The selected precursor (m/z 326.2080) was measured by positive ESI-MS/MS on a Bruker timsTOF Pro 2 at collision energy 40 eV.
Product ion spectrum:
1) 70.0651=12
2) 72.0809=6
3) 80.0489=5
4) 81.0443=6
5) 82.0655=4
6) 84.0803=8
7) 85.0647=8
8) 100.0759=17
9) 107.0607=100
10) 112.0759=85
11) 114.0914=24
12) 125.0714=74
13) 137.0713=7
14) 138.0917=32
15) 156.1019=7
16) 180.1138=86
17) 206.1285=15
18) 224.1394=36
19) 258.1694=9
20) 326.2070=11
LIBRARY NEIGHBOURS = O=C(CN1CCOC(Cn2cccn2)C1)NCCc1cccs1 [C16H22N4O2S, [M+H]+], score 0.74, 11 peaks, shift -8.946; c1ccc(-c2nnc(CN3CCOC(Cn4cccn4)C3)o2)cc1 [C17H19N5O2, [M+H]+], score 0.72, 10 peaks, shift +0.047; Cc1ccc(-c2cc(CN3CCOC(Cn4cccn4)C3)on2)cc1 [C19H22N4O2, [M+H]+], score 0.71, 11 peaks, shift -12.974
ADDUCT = [M+H]+
FORMULA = C16H27N3O4
PRECURSOR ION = C16H28N3O4+
FRAGMENTS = 224.1394 C11H18N3O2+; 180.1138 C9H14N3O+; 138.0917 C8H12NO+; 125.0714 C6H9N2O+; 114.0914 C6H12NO+; 112.0759 C6H10NO+; 107.0607 C6H7N2+; 100.0759 C5H10NO+
DIAGNOSTIC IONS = 100.0759 = methylene-morpholinium
SMILES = OC(COCC1CCCO1)CN1CCOC(Cn2cccn2)C1
